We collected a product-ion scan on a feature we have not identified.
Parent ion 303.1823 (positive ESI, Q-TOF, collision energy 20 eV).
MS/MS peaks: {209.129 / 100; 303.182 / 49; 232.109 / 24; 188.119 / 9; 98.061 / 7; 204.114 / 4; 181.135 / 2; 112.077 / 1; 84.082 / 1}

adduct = [M+H]+
neutral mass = 302.1743
fragments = 232.109 C12H14N3O2+, 209.129 C11H17N2O2+, 204.114 C11H14N3O+, 188.119 C11H14N3+, 98.061 C5H8NO+
neutral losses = C4H9N (pyrrolidine) to 232.109
formula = C16H22N4O2
name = N-(pyridin-3-yl)-1-(pyrrolidine-1-carbonyl)piperidine-3-carboxamide
smiles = N1(C(=O)N2CCCC2)CCCC(C(=O)Nc2cccnc2)C1
